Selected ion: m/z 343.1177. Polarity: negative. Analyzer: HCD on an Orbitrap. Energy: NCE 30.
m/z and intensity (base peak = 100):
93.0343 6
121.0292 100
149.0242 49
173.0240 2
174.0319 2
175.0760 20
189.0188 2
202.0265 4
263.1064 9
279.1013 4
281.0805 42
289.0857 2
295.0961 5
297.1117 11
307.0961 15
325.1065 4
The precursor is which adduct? [M-H]-
Identify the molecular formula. C19H20O6
Which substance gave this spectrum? Elmycin A
Top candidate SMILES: CC1CC(=O)C2=C(C1)CC(O)C1(O)C2C(=O)c2cccc(O)c2C1O
